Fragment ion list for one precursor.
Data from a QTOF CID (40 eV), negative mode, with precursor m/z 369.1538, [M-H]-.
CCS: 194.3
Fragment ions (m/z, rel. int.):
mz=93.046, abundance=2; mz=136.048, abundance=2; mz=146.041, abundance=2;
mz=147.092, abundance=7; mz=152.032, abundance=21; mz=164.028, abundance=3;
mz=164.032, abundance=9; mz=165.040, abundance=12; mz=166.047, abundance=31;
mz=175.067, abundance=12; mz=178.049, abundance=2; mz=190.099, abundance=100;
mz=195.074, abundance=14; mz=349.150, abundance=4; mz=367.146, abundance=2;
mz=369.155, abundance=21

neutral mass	370.1605
precursor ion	C20H19F2N4O-
fragments	190.099 C10H12N3O-; 166.047 C9H6F2N-; 152.032 C8H4F2N-
formula	C20H20F2N4O
rdbe	12
groups	amide; aniline nitrogen; benzene ring; pyridine; indole; aryl fluoride
smiles	C1CC1CNc1ccc(C(=O)NCCc2c[nH]c3cc(F)cc(F)c23)cn1
